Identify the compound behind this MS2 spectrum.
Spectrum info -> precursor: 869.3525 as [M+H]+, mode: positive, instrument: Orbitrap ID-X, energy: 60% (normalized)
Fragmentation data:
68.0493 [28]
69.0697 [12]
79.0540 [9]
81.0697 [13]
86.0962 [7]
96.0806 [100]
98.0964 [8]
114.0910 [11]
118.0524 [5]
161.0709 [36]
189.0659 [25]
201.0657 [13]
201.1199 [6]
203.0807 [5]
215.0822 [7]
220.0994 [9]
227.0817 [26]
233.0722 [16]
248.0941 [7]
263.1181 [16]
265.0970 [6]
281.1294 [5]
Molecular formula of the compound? C40H52F4N6O9S
What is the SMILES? CCC1C2CN(C(=O)C(C(C)(C)C)NC(=O)OC3CC3CCCCC(F)(F)c3nc4ccc(OC)cc4nc3O2)C1C(=O)NC1(C(=O)NS(=O)(=O)C2(C)CC2)CC1C(F)F
What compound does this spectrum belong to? Voxilaprevir
